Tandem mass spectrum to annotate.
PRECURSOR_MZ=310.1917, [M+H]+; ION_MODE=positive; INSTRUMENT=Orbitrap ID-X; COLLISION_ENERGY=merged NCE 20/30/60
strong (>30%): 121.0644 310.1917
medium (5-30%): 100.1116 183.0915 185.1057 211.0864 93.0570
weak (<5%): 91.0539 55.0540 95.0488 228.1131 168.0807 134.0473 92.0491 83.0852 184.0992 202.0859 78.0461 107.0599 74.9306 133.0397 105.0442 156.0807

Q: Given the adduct [M+H]+, what is the neutral mass? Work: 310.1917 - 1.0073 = 309.1844 Da.
Got 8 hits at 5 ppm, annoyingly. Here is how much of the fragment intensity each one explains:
C19H23N3O +1.0 ppm, 94%
C16H24FN3O2 -2.7 ppm, 81%
C17H28NO2P -4.3 ppm, 78%
On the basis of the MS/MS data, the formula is C19H23N3O (+1.0 ppm; 10 rings and double bonds).
Can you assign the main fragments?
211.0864 C13H11N2O+, loss of C6H13N
183.0915 C12H11N2+, loss of C7H13NO
100.1116 C6H14N+, loss of C13H10N2O
95.0488 C6H7O+, loss of C13H17N3
93.0570 C6H7N+, loss of C13H17N2O
55.0540 C4H7+, loss of C15H17N3O
Product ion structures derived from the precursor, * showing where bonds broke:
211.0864 *C(=O)Nc1ccc(Nc2ccccc2)cc1
183.0915 *Nc1ccc(Nc2ccccc2)cc1
100.1116 *NC1CCCCC1
93.0570 *Nc1ccccc1
Annotation: O=C(Nc1ccc(Nc2ccccc2)cc1)NC1CCCCC1, C19H23N3O
